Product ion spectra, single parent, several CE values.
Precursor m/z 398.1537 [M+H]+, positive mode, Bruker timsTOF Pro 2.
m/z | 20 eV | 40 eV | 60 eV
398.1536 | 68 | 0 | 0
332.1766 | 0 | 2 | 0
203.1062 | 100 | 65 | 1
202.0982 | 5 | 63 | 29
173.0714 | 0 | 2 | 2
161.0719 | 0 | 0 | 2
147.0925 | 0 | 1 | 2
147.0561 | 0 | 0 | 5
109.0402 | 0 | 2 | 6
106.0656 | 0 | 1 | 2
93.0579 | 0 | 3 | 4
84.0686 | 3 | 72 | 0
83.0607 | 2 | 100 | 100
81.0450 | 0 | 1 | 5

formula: C21H23N3O3S
smiles: Cc1c(NS(=O)(=O)c2ccc3c(c2)CCCC3)c(=O)n(-c2ccccc2)n1C
name: N-(1,5-dimethyl-3-oxo-2-phenyl-2,3-dihydro-1H-pyrazol-4-yl)-5,6,7,8-tetrahydronaphthalene-2-sulfonamide
